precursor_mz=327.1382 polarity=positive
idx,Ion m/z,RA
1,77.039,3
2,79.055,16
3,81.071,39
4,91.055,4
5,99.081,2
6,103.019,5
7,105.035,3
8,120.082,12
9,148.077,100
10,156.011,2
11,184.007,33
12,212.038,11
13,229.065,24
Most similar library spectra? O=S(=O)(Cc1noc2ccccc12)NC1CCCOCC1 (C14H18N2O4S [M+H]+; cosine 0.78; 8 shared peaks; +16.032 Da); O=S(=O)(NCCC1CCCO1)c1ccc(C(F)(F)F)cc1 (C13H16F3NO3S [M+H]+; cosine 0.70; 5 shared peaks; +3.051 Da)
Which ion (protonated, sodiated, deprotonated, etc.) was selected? [M+H]+
How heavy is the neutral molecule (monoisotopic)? 326.1300
Write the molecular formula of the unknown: C15H22N2O4S
Top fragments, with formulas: 229.065 C9H13N2O3S+, 184.007 C7H6NO3S+, 148.077 C9H10NO+, 81.071 C6H9+, 79.055 C6H7+
Which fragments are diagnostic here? 105.035 = benzoyl, 77.039 = phenyl
Present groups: amide, sulfonamide, benzene ring
Tentative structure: CN(C)C(=O)c1cccc(S(=O)(=O)NC2CCCOCC2)c1
Instrument: Bruker timsTOF Pro 2
Energy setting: 40 eV
CCS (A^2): 171.7
